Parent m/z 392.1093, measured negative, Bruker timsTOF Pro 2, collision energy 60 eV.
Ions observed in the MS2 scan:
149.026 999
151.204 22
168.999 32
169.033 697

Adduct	[M-H]-
Neutral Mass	393.1168
Candidate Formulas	C18H18ClF2N5O (-0.6 ppm), C13H21ClFN7O2S (+4.0 ppm), C16H28NO4PS2 (-8.0 ppm), C17H28ClNO3S2 (-8.5 ppm); 143 CHNOPSFCl formulas within 10 ppm
Formula	C18H18ClF2N5O
Precursor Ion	C18H17ClF2N5O-
Smiles	FC(F)c1nnc2ccc(NCC3(c4cccc(Cl)c4)CCOCC3)nn12
